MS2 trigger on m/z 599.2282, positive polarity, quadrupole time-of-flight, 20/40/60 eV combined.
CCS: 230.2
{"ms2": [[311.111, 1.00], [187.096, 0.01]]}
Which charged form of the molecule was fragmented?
[2M+Na]+
Formula:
C12H15F3N4O
Can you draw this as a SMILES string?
Cc1ccnc(C(NC(=O)NCC(F)(F)F)C2CC2)n1
Which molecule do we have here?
1-[cyclopropyl(4-methylpyrimidin-2-yl)methyl]-3-(2,2,2-trifluoroethyl)urea
